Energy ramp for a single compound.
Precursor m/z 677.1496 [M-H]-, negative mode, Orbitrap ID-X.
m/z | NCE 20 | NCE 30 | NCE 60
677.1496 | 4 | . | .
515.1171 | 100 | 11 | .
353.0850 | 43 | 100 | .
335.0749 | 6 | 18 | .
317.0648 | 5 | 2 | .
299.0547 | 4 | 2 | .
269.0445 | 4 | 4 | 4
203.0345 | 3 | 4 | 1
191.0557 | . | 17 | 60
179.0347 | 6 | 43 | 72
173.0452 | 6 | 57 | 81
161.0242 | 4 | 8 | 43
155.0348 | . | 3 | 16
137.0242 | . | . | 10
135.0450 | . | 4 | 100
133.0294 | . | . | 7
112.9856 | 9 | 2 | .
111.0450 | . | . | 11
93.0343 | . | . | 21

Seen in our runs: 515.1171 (C25H23O12-) tops the low-energy scan, 135.0450 (C8H7O2-) tops the high-energy scan.
Q: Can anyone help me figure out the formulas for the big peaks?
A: 515.1171 C25H23O12-, 191.0557 C7H11O6-, 179.0347 C9H7O4-, 173.0452 C7H9O5-, 161.0242 C9H5O3-, 155.0348 C7H7O4-, 137.0242 C7H5O3-, 135.0450 C8H7O2-
Q: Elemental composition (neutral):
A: C34H30O15
Q: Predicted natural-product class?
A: Shikimates and Phenylpropanoids; Phenylpropanoids (C6-C3); Cinnamic acids and derivatives
Q: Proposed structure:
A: O=C(C=Cc1ccc(O)c(O)c1)OC1CC(O)(C(=O)O)CC(OC(=O)C=Cc2ccc(O)c(O)c2)C1OC(=O)C=Cc1ccc(O)c(O)c1
Q: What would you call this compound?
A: 3,4,5-tricaffeoylquinic acid
Q: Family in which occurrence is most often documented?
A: Asteraceae
